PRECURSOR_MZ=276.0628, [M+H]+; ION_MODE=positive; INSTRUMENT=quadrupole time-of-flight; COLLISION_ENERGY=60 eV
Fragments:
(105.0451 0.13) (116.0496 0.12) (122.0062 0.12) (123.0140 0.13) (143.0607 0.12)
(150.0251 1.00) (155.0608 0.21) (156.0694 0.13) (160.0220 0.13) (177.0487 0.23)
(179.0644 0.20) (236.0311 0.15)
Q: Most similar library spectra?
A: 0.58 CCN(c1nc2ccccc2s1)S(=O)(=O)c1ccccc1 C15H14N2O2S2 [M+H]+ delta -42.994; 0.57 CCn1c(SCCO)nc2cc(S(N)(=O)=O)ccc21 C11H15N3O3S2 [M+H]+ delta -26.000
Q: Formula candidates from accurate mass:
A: C13H13N3S2 (+1.6 ppm), C11H14ClNO5 (-1.9 ppm), C12H18ClNS2 (-5.1 ppm), C10H11F2N3O2S (+5.5 ppm), C13H10FN3OS (+9.7 ppm); 42 CHNOPSFCl formulas within 10 ppm
Q: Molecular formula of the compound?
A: C13H13N3S2
Q: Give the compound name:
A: 5-(prop-2-yn-1-ylsulfanyl)-8-thia-4,6-diazatricyclo[7.4.0.0,2,7]trideca-1(9),2,4,6-tetraen-3-amine
Q: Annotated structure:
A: C#CCSc1nc(N)c2c3c(sc2n1)CCCC3
